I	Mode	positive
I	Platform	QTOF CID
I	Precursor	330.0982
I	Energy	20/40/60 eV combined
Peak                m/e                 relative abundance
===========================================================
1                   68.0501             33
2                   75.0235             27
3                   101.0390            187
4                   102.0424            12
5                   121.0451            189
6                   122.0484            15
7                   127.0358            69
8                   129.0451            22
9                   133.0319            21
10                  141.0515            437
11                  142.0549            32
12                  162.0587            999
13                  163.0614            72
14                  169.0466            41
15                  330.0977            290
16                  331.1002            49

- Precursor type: [M+H]+
- What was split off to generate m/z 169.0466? C6H11NO2S
- What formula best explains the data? C15H17F2NO3S
- What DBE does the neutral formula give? 7
- Structure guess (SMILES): O=C(CCc1cc(F)ccc1F)N1CC2CCS(=O)(=O)C2C1
